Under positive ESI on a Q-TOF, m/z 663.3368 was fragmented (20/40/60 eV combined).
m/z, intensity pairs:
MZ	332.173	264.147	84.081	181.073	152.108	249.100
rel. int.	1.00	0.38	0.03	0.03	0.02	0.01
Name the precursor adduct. [2M+H]+
Assign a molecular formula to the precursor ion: C32H43N10O6+
Annotation, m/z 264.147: C12H18N5O2+
Which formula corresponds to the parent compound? C16H21N5O3
Functional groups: amide, nitrile, piperidine, pyrimidine
Please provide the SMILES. Cn1c(NC2CCN(C(=O)C3CC3)CC2)c(C#N)c(=O)n(C)c1=O
